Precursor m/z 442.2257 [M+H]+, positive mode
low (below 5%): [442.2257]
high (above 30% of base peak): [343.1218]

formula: C23H31N5O2S
precursor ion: C23H32N5O2S+
fragments: 343.1218 C17H19N4O2S+
name: N-CYCLOHEXYL-2-({6-[4-(2-METHOXYPHENYL)PIPERAZIN-1-YL]PYRIMIDIN-4-YL}SULFANYL)ACETAMIDE
smiles: COc1ccccc1N1CCN(c2cc(SCC(=O)NC3CCCCC3)ncn2)CC1
instrument: Orbitrap ID-X
collision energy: NCE 30%
